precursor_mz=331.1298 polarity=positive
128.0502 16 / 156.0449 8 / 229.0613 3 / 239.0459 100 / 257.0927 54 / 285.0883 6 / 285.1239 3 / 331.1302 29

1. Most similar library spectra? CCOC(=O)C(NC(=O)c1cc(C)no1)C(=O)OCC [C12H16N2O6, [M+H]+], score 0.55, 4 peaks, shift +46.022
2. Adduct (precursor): [M+H]+
3. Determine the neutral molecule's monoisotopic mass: 330.1216
4. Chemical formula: C17H18N2O5
5. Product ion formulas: 285.0883 C15H13N2O4+, 257.0927 C14H13N2O3+, 239.0459 C13H7N2O3+, 156.0449 C10H6NO+, 128.0502 C9H6N+
6. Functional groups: ester, amide, benzene ring, pyridine
7. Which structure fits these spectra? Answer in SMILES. CCOC(=O)C(NC(=O)c1nccc2ccccc12)C(=O)OCC
8. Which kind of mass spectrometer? Bruker timsTOF Pro 2
9. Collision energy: 20 eV
10. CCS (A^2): 176.7
